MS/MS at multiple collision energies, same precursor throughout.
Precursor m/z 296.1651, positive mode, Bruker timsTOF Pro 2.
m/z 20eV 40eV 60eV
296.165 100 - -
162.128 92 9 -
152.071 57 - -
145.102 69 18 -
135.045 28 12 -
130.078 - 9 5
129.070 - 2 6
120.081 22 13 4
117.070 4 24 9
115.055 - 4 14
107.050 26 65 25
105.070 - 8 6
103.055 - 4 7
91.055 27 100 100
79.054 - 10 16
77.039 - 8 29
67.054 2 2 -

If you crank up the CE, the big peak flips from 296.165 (C19H22NO2+) to 91.055 (C7H7+).
Adduct: [M+H]+
Fragments: 162.128 C11H16N+; 152.071 C8H10NO2+; 145.102 C11H13+; 135.045 C8H7O2+; 120.081 C8H10N+; 117.070 C9H9+; 115.055 C9H7+; 107.050 C7H7O+
Formula: C19H21NO2
Smiles: N(C(=O)Cc1ccccc1O)C(Cc1ccccc1)C1CC1
Name: N-(1-cyclopropyl-2-phenylethyl)-2-(2-hydroxyphenyl)acetamide
